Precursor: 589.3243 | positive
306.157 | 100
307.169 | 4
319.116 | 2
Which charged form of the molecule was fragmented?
[2M+Na]+
Mass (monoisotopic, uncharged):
283.1685
Which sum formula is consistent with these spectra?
C17H21N3O
Which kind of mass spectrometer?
Bruker timsTOF Pro 2
CE:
20 eV
Collision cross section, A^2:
243.4
